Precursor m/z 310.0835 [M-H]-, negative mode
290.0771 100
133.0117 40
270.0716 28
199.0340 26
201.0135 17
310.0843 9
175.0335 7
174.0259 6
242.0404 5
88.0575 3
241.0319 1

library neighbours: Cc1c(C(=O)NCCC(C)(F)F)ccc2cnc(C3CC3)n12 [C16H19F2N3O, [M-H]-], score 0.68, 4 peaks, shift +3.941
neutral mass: 311.0904
candidate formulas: C10H18ClF4NO3 (-1.1 ppm), C14H15F2N3OS (+1.2 ppm), C17H9N7 (-3.8 ppm), C9H15F6N3S (+5.4 ppm); 51 CHNOPSFCl formulas within 10 ppm
formula: C14H15F2N3OS
fragments: 290.0771 C14H13FN3OS-, 270.0716 C14H12N3OS-, 201.0135 C10H5N2OS-, 175.0335 C9H7N2S-, 174.0259 C9H6N2S-
rdbe: 8
smiles: CCN(CC(F)F)C(=O)Nc1ncc(-c2ccccc2)s1
instrument: Bruker timsTOF Pro 2
collision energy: stepped 20/40/60 eV
ccs: 172.3
